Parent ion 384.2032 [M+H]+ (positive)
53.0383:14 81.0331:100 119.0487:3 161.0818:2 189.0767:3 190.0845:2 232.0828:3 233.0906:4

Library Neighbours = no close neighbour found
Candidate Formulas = C12H27ClFN9O2 (-0.3 ppm), C20H25N5O3 (+0.5 ppm), C16H29F3N3O2P (+2.5 ppm); 26 CHNOPSFCl formulas within 5 ppm
Formula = C20H25N5O3
Fragments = 81.0331 C5H5O+; 53.0383 C4H5+
Rdbe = 11
Smiles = Cc1c(C)n2c3c(=O)n(CCC(C)C)c(=O)n(C)c3nc2n1Cc1ccco1
Name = 8-(furan-2-ylmethyl)-3-isopentyl-1,6,7-trimethyl-1H-imidazo[2,1-f]purine-2,4(3H,8H)-dione
Instrument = Orbitrap ID-X
Collision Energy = 60% (normalized)
